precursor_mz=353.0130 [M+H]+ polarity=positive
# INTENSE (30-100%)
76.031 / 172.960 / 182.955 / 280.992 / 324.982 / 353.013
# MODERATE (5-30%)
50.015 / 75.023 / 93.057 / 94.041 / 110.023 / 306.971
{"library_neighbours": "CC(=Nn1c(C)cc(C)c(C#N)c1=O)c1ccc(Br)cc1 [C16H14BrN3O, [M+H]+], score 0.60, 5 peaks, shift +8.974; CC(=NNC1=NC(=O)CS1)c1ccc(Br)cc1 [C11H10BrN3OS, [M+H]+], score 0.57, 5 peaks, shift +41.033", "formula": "C14H13BrN2O4", "fragments": "324.982 C12H10BrN2O4+, 280.992 C11H10BrN2O2+, 76.031 C6H4+", "rdbe": "9", "smiles": "c1ccc(-n2nc(C(=O)OCC)c(OC)cc2=O)cc1Br", "instrument": "Orbitrap ID-X, MSn scans merged into one pseudo-MS2", "collision_energy": "merged NCE 20/30/40/60"}
